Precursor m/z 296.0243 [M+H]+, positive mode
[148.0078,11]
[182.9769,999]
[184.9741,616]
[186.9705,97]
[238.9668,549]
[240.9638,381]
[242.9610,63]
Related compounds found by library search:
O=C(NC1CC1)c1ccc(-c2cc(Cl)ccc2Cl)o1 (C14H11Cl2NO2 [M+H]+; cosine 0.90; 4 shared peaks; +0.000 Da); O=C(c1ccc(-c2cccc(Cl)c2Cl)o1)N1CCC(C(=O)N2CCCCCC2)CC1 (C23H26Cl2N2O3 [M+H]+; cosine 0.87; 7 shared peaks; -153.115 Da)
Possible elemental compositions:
C14H11Cl2NO2 (+1.2 ppm), C7H11Cl2N7S (-1.2 ppm), C10H11F2NO3S2 (+7.4 ppm); 57 CHNOPSFCl formulas within 10 ppm
Determine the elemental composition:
C14H11Cl2NO2
Inferred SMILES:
O=C(c1ccc(-c2cccc(Cl)c2Cl)o1)N1CCC1
MS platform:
Bruker timsTOF Pro 2
Energy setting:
40 eV
CCS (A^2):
163.0
